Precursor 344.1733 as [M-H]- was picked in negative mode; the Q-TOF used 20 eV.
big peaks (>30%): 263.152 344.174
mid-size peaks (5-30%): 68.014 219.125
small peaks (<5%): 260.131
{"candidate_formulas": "C12H26F3N5OS (-1.3 ppm), C17H23N5O3 (+1.4 ppm), C12H23F4N5O2 (+5.2 ppm), C12H29F2N5S2 (-7.7 ppm); 37 CHNOPSFCl formulas within 10 ppm", "formula": "C17H23N5O3", "groups": "amide; tertiary amine; piperazine; pyrazole", "smiles": "CC1Cc2c(C(=O)N3CCN(Cc4ccon4)CC3)n[nH]c2C(C)O1"}
